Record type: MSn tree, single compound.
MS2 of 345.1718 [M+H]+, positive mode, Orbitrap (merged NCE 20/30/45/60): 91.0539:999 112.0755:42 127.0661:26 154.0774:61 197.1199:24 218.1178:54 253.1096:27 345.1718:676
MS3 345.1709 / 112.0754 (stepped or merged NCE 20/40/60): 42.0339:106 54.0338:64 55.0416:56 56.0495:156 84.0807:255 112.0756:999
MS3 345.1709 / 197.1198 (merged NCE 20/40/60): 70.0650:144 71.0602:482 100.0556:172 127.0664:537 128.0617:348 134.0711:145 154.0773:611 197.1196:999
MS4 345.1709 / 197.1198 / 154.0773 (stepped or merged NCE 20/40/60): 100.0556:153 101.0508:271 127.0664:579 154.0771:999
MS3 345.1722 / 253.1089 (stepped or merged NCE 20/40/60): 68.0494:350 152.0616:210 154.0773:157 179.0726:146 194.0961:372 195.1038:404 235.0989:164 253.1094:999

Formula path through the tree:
C18H22FN4O2+, minus C12H12FN3O gives C6H10NO+
C18H22FN4O2+, minus C9H8O2 gives C9H14FN4+, minus C2H5N gives C7H9FN3+
What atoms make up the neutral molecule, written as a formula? C18H21FN4O2. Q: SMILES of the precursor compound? Cc1ncnc(N2CCN(C(=O)COCc3ccccc3)CC2)c1F.
